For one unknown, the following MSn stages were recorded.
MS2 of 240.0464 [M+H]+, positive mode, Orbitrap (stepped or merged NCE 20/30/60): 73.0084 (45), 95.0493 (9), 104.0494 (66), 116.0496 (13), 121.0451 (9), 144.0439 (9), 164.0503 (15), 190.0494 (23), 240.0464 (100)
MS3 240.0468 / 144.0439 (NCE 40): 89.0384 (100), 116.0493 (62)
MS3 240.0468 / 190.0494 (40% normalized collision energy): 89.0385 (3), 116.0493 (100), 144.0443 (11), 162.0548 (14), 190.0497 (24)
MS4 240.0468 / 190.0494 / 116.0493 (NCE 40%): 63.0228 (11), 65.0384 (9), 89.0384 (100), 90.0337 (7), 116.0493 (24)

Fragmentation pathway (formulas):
C11H8F2NO3+, minus C2H2F2O2 gives C9H6NO+
C11H8F2NO3+, minus CF2 gives C10H8NO3+, minus C2H2O3 gives C8H6N+
Formula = C11H7F2NO3
Smiles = c1(-c2nc(C(F)F)c(C(=O)O)o2)ccccc1
